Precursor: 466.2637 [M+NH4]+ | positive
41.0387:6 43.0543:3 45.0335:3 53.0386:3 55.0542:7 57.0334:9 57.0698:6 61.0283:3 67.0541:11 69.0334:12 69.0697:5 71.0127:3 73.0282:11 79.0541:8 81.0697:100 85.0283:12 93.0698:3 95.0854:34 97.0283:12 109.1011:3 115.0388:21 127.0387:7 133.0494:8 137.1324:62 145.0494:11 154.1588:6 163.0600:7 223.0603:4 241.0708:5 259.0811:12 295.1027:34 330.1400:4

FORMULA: C21H36O10
FRAGMENTS: 137.1324 C10H17+, 95.0854 C7H11+, 81.0697 C6H9+
RDBE: 4
CLASS: Lipids and lipid-like molecules > Fatty Acyls > Fatty acyl glycosides
NP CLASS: Terpenoids > Monoterpenoids > Acyclic monoterpenoids
SMILES: C=CC(C)(CCC=C(C)C)OC1OC(COC2OCC(O)C(O)C2O)C(O)C(O)C1O
NAME: (R)-Linalyl beta-vicianoside
REPORTED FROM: Vincetoxicum mongolicum
INSTRUMENT: Orbitrap ID-X, MSn scans merged into one pseudo-MS2
COLLISION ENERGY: merged NCE 15/20/40/60
